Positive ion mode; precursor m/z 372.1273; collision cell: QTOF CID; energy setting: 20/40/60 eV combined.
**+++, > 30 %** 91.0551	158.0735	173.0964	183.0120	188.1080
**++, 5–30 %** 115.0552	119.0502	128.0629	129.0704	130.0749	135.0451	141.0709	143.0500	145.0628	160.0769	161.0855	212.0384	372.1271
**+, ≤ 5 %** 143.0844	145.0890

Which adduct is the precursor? [M+H]+
Neutral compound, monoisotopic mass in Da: 371.1191
Formula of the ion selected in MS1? C20H22NO4S+
Major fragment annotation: 173.0964 C12H13O+, 130.0749 C10H10+, 119.0502 C8H7O+, 115.0552 C9H7+, 91.0551 C7H7+
State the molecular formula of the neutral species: C20H21NO4S
Detected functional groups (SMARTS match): methoxy; sulfonamide; benzene ring
What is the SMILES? COc1ccc2c(c1)C1(CC1)CN(S(=O)(=O)c1cccc3c1OCC3)C2
